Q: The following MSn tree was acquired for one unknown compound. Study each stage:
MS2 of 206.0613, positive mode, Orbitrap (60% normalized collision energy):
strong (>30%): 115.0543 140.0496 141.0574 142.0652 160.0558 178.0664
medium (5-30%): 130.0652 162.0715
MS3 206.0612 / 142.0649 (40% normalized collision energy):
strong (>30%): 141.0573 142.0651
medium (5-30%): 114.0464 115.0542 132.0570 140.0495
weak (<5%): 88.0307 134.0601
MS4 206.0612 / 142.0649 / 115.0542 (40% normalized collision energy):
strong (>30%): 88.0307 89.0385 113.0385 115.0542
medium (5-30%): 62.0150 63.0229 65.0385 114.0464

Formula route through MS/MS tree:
C11H9FNO2+, minus CHFO2 gives C10H8N+, minus CHN gives C9H7+
- Fragmented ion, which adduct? [M+H]+
- Formula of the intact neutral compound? C11H8FNO2
- Can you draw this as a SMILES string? c1(C(=O)O)cnc2c(F)cc(C)cc2c1
